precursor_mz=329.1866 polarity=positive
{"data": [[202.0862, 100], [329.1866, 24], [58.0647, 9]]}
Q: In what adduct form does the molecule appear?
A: [M+H]+
Q: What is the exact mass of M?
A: 328.1787
Q: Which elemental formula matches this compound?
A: C19H24N2O3
Q: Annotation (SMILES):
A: C1CN(C(=O)c2oc3ccccc3c2C)C2(CCN(CC)CC2)O1
Q: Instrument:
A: Orbitrap ID-X
Q: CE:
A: 20% (normalized)
